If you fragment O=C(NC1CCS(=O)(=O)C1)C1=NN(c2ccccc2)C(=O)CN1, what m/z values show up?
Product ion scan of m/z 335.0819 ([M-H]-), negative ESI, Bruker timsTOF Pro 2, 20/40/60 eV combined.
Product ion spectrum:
short at m/z 117.0455.
medium at m/z 217.0738 335.0822.
tall at m/z 92.0516 174.0674.
